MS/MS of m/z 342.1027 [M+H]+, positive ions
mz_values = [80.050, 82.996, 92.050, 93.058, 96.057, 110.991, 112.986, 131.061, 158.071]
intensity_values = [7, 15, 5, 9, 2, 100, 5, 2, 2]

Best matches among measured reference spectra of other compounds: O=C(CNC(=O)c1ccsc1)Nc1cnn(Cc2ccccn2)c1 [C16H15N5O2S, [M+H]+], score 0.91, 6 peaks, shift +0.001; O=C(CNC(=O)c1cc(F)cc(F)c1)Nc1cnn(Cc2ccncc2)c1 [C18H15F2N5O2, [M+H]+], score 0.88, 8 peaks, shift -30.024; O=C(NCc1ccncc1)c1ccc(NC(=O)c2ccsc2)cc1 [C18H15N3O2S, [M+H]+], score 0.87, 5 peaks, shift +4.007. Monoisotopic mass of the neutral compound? 341.0946. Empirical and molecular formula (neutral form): C16H15N5O2S. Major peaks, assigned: 110.991 C5H3OS+, 93.058 C6H7N+, 92.050 C6H6N+, 82.996 C4H3S+, 80.050 C5H6N+. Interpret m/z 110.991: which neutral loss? C11H13N5O. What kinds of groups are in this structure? amide; pyridine; thiophene; pyrazole. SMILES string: O=C(CNC(=O)c1ccsc1)Nc1cnn(Cc2ccncc2)c1. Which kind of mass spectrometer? Bruker timsTOF Pro 2. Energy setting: 60 eV. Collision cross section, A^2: 188.2.
